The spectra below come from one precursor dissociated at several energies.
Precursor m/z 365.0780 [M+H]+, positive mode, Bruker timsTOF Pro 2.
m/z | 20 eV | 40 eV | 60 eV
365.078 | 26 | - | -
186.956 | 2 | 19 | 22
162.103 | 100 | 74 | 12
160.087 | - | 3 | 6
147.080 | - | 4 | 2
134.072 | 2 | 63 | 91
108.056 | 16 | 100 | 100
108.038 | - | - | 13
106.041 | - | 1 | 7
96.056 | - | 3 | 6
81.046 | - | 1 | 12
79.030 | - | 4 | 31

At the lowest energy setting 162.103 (C9H12N3+) is the base peak; at the highest, 108.056 (C5H6N3+) is.
Fragments: 186.956 C7H5BrF+; 162.103 C9H12N3+; 134.072 C7H8N3+; 108.056 C5H6N3+; 108.038 C7H5F+; 81.046 C4H5N2+; 79.030 C4H3N2+
Formula: C16H18BrFN4
Smiles: n1cccnc1N1CCC(NCc2ccc(Br)cc2F)CC1
